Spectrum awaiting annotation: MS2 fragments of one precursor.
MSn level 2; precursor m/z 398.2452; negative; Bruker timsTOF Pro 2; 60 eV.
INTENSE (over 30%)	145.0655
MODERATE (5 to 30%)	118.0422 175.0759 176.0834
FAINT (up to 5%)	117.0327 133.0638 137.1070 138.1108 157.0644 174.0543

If [M-H]- is correct, the neutral compound is 398.2452 + 1.0073 = 399.2525 Da.
Q: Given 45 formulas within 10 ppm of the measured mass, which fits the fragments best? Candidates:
C23H33N3O3 +0.7 ppm, 99%
C17H34N7O2P +3.3 ppm, 100%
C19H29N9O +7.4 ppm, 100%
No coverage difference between C23H33N3O3 and C19H29N9O was observed; formula = C23H33N3O3 (+0.7 ppm, RDBE 9).
Observed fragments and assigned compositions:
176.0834 C9H10N3O-, loss of C14H22O2
175.0759 C11H11O2-, loss of C12H21N3O
145.0655 C10H9O-, loss of C13H23N3O2
118.0422 C6H4N3-, loss of C17H28O3
Taken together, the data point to CCOc1ccc(C2(CNC(=O)c3cc(C(C)(C)C)nn3C)CCOCC2)cc1 (C23H33N3O3).
